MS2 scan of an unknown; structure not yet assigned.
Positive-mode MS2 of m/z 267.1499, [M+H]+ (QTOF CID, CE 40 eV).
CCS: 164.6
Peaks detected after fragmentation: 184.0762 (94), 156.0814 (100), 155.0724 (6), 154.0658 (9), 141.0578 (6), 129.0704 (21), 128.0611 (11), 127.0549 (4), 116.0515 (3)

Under [M+H]+, neutral M equals 267.1499 - 1.0073 = 266.1426 Da.
Neutral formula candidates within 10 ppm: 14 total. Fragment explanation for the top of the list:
C17H18N2O +2.7 ppm, 92%
C7H16F2N8O +4.2 ppm, 91%
C9H22N4O3S +5.1 ppm, 85%
In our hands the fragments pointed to C17H18N2O: +2.7 ppm, RDBE 10.
Given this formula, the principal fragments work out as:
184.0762 C12H10NO+, loss of C5H9N
156.0814 C11H10N+, loss of C6H9NO
155.0724 C11H9N+, loss of C6H10NO
154.0658 C11H8N+, loss of C6H11NO
141.0578 C10H7N+, loss of C7H12NO
127.0549 C10H7+, loss of C7H12N2O
Each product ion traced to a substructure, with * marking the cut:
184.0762 *C(=O)c1cc(C)cc2c(C)ccnc12
156.0814 *c1cc(C)cc2c(C)ccnc12
155.0724 *c1cc(C)cc2c(C)ccnc12
154.0658 *c1cc(C)cc2c(C)ccnc12
Taken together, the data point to C#CC(C)N(C)C(=O)c1cc(C)cc2c(C)ccnc12 (C17H18N2O).
Any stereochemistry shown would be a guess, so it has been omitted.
